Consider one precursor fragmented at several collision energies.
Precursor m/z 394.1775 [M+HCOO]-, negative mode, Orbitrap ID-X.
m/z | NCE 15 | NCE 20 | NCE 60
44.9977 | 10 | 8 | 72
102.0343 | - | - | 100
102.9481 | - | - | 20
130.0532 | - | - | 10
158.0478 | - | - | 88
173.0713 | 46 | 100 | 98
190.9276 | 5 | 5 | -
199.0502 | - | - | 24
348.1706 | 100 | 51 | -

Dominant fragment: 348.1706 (C21H22N3O2-) at low energy, 102.0343 (C7H4N-) at high energy.
Interpreted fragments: 348.1706 C21H22N3O2-, 199.0502 C11H7N2O2-, 173.0713 C10H9N2O-, 158.0478 C9H6N2O-, 130.0532 C8H6N2-, 102.0343 C7H4N-. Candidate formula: C21H23N3O2. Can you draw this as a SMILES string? CCCCc1ccc(NC(=O)Cc2nn(C)c(=O)c3ccccc23)cc1.
